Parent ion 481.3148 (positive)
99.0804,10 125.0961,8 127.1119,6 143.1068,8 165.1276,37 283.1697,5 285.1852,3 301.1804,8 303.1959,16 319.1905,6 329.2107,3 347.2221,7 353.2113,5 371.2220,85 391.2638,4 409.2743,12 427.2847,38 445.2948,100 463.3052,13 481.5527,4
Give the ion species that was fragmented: [M+H]+
MolecularFormula: C27H44O7
PRECURSOR_FORMULA: C27H45O7+
Note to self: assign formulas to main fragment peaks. 463.3052 C27H43O6+; 445.2948 C27H41O5+; 427.2847 C27H39O4+; 409.2743 C27H37O3+; 371.2220 C23H31O4+; 303.1959 C19H27O3+; 165.1276 C11H17O+; 99.0804 C6H11O+
Assigned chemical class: Steroids and steroid derivatives / Bile acids, alcohols and derivatives
Natural-product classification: Terpenoids > Steroids > Ecdysteroids
Structure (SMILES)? CC(C)(O)CCC(O)C(C)(O)C1CCC2(O)C3=CC(=O)C4CC(O)C(O)CC4(C)C3CCC12C
Name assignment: 20-HYDROXYECDYSONE
MS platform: Orbitrap ID-X
Energy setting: NCE 20
